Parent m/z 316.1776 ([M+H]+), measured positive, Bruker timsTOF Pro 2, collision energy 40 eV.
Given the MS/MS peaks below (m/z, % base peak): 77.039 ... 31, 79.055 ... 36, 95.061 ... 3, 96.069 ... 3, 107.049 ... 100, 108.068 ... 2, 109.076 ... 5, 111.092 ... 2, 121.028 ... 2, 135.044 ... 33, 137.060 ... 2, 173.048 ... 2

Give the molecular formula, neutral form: C16H21N5O2. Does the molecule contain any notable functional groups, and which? amide, tertiary amine, pyrrolidine, furan. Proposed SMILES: CN(C)C1CN(C(=O)c2ccoc2C2CC2)CC1n1ccnn1.
